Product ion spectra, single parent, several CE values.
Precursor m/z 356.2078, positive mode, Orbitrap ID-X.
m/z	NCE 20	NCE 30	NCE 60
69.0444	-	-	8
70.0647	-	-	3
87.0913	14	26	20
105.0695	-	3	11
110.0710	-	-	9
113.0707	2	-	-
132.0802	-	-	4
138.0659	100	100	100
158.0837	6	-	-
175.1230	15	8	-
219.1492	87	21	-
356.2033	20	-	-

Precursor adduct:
[M+H]+
Provide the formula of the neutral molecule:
C19H25N5O2
Structure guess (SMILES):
Cc1ccc(CC(=O)N2CCN(C(=O)Nc3cc(C)nn3C)CC2)cc1
